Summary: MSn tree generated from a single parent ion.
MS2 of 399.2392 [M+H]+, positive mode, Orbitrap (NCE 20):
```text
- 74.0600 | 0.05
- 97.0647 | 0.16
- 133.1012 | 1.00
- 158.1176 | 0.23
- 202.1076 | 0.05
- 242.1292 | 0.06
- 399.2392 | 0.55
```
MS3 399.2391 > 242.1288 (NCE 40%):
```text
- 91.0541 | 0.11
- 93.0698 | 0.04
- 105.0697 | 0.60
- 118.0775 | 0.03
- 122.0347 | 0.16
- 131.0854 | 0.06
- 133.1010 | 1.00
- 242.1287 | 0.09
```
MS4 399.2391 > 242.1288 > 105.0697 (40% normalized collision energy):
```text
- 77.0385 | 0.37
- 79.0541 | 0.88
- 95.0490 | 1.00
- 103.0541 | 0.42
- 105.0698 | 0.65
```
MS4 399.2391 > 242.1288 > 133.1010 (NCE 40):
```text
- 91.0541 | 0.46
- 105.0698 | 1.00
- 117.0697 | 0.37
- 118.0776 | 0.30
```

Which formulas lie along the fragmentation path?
C22H31N4O3+ -(C8H15NO2)-> C14H16N3O+ -(C6H7N3O)-> C8H9+
C22H31N4O3+ -(C8H15NO2)-> C14H16N3O+ -(C4H3N3O)-> C10H13+
Formula	C22H30N4O3
Smiles	CC(C)c1ccc(Cn2nccc2NC(=O)N2CCOC3(CCCOC3)C2)cc1
